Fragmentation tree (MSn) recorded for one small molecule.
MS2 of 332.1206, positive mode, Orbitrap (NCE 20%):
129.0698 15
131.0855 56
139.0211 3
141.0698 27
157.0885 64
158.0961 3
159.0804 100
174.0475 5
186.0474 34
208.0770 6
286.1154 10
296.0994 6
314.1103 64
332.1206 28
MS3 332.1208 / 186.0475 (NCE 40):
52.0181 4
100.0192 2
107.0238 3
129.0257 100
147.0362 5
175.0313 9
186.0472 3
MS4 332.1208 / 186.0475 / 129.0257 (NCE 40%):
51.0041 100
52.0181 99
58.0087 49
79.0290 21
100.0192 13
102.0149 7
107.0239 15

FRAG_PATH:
C17H16F2N3O2+, minus C10H10O gives C7H6F2N3O+, minus C2H3NO gives C5H3F2N2+
ADDUCT	[M+H]+
FORMULA	C17H15F2N3O2
SMILES	O=C(c1cc(C(F)F)ncn1)N1CCC2(C1)OCc1ccccc12
